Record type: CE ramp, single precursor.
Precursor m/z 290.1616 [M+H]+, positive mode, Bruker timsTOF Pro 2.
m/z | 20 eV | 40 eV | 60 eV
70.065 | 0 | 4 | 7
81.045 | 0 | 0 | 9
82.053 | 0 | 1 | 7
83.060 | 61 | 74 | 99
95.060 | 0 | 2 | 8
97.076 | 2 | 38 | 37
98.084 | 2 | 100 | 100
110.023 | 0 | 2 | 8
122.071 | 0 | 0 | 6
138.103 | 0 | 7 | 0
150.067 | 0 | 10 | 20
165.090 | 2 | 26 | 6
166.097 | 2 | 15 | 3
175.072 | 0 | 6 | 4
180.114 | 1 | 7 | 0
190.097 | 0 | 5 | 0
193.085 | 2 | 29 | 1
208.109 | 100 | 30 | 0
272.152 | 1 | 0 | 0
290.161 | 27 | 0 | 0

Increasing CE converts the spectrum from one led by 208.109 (C10H14N3O2+) to one led by 98.084 (C5H10N2+).
What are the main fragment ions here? 208.109 C10H14N3O2+, 193.085 C9H11N3O2+, 166.097 C8H12N3O+, 150.067 C7H8N3O+, 98.084 C5H10N2+, 97.076 C5H9N2+, 83.060 C4H7N2+. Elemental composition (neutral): C14H19N5O2. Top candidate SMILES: Cc1cc(C(=O)N2CCN(C)C(c3nccn3C)C2)no1.
